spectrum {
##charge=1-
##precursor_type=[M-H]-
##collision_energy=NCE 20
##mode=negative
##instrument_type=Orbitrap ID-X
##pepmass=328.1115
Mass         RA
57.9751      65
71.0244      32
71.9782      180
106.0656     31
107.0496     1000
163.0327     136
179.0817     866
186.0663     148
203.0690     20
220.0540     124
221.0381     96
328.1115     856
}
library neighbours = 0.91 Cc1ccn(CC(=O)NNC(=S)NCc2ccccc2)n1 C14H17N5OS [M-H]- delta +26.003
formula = C17H19N3O2S
smiles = Cc1cccc(OCC(=O)NNC(=S)NCc2ccccc2)c1
